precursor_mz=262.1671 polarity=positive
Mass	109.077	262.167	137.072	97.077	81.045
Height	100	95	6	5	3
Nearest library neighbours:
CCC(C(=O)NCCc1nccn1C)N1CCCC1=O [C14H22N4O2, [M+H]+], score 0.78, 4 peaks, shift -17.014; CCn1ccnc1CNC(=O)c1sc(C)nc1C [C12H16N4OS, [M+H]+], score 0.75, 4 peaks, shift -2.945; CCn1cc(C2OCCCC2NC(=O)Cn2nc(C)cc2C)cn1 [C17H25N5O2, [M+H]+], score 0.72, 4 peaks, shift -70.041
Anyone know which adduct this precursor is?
[M+H]+
Neutral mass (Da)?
261.1590
Which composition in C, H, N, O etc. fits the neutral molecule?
C13H19N5O
Which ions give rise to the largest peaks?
137.072 C7H9N2O+, 109.077 C6H9N2+, 97.077 C5H9N2+
Structure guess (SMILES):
CCn1ccnc1CNC(=O)c1ccn(C(C)C)n1
Which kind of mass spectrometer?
Bruker timsTOF Pro 2
Which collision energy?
20 eV
Collision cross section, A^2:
165.5
